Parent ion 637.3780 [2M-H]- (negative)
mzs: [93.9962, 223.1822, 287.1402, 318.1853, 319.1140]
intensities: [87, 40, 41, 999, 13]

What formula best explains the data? C14H29N3O3S
What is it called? N-[4-(2-methylbutan-2-yl)cyclohexyl]-2-[(methylsulfamoyl)amino]acetamide
Structure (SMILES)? C1CC(NC(=O)CNS(=O)(=O)NC)CCC1C(C)(C)CC
MS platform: Bruker timsTOF Pro 2
Energy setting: 20/40/60 eV combined
Collision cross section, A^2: 266.2
